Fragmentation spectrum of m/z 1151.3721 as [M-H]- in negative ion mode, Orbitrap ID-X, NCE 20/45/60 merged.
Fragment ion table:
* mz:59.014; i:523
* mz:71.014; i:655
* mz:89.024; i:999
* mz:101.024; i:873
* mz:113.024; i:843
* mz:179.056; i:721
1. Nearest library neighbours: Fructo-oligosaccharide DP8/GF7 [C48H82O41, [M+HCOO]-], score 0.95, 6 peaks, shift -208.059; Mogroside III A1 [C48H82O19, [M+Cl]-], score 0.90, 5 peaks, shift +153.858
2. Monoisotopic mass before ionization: 1152.3803
3. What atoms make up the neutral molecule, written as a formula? C42H72O36
4. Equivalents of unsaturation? 7
5. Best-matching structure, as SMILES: C(O)C1OC(OC2(COC3(COC4(COC5(COC6(COC7(CO)OC(CO)C(O)C7O)OC(CO)C(O)C6O)OC(CO)C(O)C5O)OC(CO)C(O)C4O)OC(CO)C(O)C3O)OC(CO)C(O)C2O)C(O)C(O)C1O
6. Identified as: 1-Kestoheptaose
